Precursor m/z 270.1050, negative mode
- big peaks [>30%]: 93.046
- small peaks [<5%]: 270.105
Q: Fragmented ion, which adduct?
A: [M-H]-
Q: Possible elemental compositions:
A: C15H14FN3O (+0.7 ppm), C12H15F2N3O2 (-3.5 ppm), C10H14F5N3 (+5.5 ppm); 21 CHNOPSFCl formulas within 10 ppm
Q: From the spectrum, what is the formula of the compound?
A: C15H14FN3O
Q: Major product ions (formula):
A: 93.046 C5H5N2-
Q: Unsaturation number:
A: 10
Q: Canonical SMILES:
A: O=C(Nc1cccnc1)NC1(c2cccc(F)c2)CC1
Q: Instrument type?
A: Bruker timsTOF Pro 2
Q: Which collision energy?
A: 20 eV
Q: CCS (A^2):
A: 165.1
